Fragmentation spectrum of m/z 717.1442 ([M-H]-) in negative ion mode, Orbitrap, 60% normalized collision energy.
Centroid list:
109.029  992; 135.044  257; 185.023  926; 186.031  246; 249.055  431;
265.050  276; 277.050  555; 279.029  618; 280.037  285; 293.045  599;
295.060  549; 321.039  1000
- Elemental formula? C36H30O16
- What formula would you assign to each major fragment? 321.039 C18H9O6-; 295.060 C17H11O5-; 293.045 C17H9O5-; 279.029 C16H7O5-; 277.050 C17H9O4-; 249.055 C16H9O3-; 185.023 C11H5O3-; 109.029 C6H5O2-
- Index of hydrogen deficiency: 22
- Identify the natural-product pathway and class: Shikimates and Phenylpropanoids > Lignans > Neolignans
- Annotated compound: Salvianolic acid B
- Assigned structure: c1cc(O)c(O)cc1C1Oc2c(O)ccc(C=CC(=O)OC(Cc3ccc(O)c(O)c3)C(=O)O)c2C1C(=O)OC(Cc1ccc(O)c(O)c1)C(=O)O
- Taxonomic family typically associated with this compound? Lamiaceae
